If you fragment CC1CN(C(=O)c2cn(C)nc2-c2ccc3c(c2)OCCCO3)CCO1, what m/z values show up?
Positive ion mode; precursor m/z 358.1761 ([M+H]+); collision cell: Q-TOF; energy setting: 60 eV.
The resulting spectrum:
moz = [107.013,147.046,160.039,171.057,187.051,216.065,229.062]
h = [35.7,13.9,30.3,100.0,30.3,33.7,29.4]
annotation = ["C6H3O2+","C9H7O2+","","","C10H7N2O2+","","C12H9N2O3+"]
